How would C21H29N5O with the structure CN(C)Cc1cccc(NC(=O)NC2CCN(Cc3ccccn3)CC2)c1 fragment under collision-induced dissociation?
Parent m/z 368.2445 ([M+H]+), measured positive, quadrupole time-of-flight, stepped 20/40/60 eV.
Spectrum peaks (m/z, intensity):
5 to 30%: m/z 92.0502	93.0575	121.0768	132.0446	139.0870	175.1236	368.2449
over 30%: m/z 218.1292
